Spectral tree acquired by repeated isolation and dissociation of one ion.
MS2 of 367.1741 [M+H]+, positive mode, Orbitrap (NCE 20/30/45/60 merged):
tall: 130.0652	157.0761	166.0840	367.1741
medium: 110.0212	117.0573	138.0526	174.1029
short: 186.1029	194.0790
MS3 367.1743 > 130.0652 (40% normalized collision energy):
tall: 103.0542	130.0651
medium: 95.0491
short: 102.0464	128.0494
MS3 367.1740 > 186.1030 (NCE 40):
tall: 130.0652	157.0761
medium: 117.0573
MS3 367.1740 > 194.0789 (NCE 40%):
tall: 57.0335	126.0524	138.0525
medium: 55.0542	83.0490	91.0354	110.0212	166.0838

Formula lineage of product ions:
C18H22F3N4O+ -(C9H14F3N3O)-> C9H8N+
C18H22F3N4O+ -(C7H10F3NO)-> C11H12N3+
C18H22F3N4O+ -(C10H11N3)-> C8H11F3NO+
{"formula": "C18H21F3N4O", "smiles": "O=C(NCc1ccccc1-n1cccn1)C1CCCN(CC(F)(F)F)C1"}
